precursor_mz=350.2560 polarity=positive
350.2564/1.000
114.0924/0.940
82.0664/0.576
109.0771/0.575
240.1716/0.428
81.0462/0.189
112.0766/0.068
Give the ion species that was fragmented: [M+H]+. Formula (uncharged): C18H31N5O2. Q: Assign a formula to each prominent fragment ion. 114.0924 C6H12NO+; 109.0771 C6H9N2+; 82.0664 C5H8N+. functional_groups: amide, methoxy, tertiary amine, pyrrolidine, pyrazole. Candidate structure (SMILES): CCn1cc(CN2CCCN(C(=O)C3CC(OC)CN3C)CC2)cn1. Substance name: 1-[(1-ethyl-1H-pyrazol-4-yl)methyl]-4-[(2S,4S)-4-methoxy-1-methylpyrrolidine-2-carbonyl]-1,4-diazepane. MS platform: Bruker timsTOF Pro 2. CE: 20/40/60 eV combined. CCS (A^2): 182.6.
